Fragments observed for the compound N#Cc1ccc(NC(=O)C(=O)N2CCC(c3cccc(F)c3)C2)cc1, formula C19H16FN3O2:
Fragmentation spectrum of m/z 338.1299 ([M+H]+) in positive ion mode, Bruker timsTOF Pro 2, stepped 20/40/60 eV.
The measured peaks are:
strong (>30%): 149.0768 [C10H10F+] 109.0454 [C7H6F+]
medium (5-30%): 192.0827 [C11H11FNO+] 134.0530 [C9H7F+] 129.0705 147.0612 [C10H8F+]
weak (<5%): 164.0878 [C10H11FN+] 128.0623 83.0301 133.0456 [C9H6F+] 121.0450 [C8H6F+]
Ion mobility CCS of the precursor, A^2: 187.6
